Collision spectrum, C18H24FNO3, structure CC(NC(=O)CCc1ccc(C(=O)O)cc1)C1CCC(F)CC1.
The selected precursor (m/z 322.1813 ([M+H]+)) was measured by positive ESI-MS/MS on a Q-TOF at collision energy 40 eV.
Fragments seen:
ions = [(194.0817, 34, "C10H12NO3+"), (177.0561, 47, "C10H9O3+"), (176.0717, 1000), (149.0606, 821), (148.0765, 37), (135.0449, 319), (131.0499, 889), (126.1284, 267, "C8H16N+"), (109.1017, 712, "C8H13+"), (107.0495, 58, "C7H7O+"), (105.0703, 478, "C8H9+"), (103.0547, 98, "C8H7+"), (91.0547, 91, "C7H7+"), (81.0706, 103, "C6H9+"), (79.0545, 39, "C6H7+"), (67.0547, 44, "C5H7+")]
CCS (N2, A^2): 181.1
